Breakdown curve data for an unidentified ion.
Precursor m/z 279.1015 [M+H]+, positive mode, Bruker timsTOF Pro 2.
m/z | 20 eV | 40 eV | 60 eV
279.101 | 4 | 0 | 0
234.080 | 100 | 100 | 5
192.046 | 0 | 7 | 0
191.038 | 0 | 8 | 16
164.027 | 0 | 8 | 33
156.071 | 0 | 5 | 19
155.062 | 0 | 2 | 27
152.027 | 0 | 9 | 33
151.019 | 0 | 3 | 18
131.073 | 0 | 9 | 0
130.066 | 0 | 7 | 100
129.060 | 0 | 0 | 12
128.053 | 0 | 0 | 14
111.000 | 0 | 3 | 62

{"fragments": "234.080 C12H13ClN3+; 191.038 C10H8ClN2+; 111.000 C6H4Cl+", "formula": "C13H15ClN4O", "name": "2-{[1-(3-chlorophenyl)-5-methyl-1H-pyrazol-3-yl]amino}propanamide", "smiles": "Cc1cc(NC(C)C(N)=O)nn1-c1cccc(Cl)c1"}
